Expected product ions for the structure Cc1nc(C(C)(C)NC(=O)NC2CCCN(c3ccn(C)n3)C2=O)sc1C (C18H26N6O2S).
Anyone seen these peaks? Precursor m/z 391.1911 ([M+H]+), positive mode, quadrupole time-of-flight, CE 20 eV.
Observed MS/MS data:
* 150.103 ... 4.7%
* 154.069 ... 77.0%
* 171.096 ... 4.5%
* 177.114 ... 5.1%
* 195.125 ... 100.0%
* 197.075 ... 30.8%
* 221.104 ... 4.9%
* 238.131 ... 13.1%
* 391.192 ... 11.2%
Collision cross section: 197.3
